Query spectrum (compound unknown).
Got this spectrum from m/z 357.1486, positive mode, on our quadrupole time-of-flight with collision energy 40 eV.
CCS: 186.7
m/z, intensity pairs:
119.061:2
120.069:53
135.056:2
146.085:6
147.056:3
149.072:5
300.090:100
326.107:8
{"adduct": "[M+H]+", "neutral_mass": "356.1404", "precursor_ion": "C19H22ClN4O+", "fragments": "326.107 C18H17ClN3O+, 300.090 C16H15ClN3O+, 149.072 C8H9N2O+, 120.069 C7H8N2+", "neutral_losses": "CH5N (methylamine) to 326.107", "formula": "C19H21ClN4O", "rdbe": "11", "groups": "amide, tertiary amine, aniline nitrogen, benzene ring, pyridine, piperazine, aryl chloride", "smiles": "CN1CCN(c2cc(C(=O)N3CCc4ccc(Cl)cc43)ccn2)CC1", "name": "6-chloro-1-[2-(4-methylpiperazin-1-yl)pyridine-4-carbonyl]-2,3-dihydro-1H-indole"}
